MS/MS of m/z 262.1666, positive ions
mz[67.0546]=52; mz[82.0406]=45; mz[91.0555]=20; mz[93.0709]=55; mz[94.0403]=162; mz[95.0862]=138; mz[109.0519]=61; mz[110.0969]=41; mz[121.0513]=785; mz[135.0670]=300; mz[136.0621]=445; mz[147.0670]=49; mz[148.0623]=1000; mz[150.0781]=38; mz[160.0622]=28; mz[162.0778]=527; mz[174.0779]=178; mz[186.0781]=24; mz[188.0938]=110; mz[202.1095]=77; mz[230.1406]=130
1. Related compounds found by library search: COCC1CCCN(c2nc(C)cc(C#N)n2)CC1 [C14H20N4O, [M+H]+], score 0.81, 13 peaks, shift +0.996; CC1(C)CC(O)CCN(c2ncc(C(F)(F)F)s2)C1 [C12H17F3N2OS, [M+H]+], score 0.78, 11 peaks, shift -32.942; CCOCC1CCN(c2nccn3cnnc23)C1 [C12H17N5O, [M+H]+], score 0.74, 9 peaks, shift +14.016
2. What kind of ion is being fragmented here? [M+H]+
3. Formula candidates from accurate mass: C13H19N5O (+1.4 ppm), C10H20FN5O2 (-3.0 ppm), C13H27NS2 (+3.2 ppm), C12H24ClN3O (-5.6 ppm); 7 CHNOPSFCl formulas within 10 ppm
4. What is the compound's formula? C13H19N5O
5. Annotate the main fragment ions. 230.1406 C12H16N5+, 188.0938 C9H10N5+, 174.0779 C8H8N5+, 162.0778 C7H8N5+, 148.0623 C6H6N5+, 136.0621 C5H6N5+, 121.0513 C5H5N4+, 95.0862 C7H11+
6. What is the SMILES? COCC1CCCN(c2nccn3cnnc23)CC1
7. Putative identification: 4-(methoxymethyl)-1-{[1,2,4]triazolo[4,3-a]pyrazin-8-yl}azepane
8. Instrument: Bruker timsTOF Pro 2
9. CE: 40 eV
10. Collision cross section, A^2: 158.8
